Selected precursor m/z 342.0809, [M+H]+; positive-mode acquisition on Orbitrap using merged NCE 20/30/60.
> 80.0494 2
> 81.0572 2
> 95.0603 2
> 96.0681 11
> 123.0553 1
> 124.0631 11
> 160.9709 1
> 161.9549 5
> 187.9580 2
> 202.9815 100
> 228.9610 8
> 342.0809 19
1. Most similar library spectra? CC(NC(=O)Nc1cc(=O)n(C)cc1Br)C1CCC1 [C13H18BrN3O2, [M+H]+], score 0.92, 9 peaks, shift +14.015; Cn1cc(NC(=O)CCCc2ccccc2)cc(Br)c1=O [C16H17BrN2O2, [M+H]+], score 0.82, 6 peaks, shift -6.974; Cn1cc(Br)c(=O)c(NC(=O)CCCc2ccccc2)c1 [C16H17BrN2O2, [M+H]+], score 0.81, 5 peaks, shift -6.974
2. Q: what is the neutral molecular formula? C14H20BrN3O2
3. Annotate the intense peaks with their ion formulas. 228.9610 C7H6BrN2O2+; 202.9815 C6H8BrN2O+; 124.0631 C6H8N2O+; 96.0681 C5H8N2+
4. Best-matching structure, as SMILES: C(C)(C)C1(CNC(=O)Nc2cc(=O)n(C)cc2Br)CC1
5. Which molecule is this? 1-(5-bromo-1-methyl-2-oxo-1,2-dihydropyridin-4-yl)-3-{[1-(propan-2-yl)cyclopropyl]methyl}urea
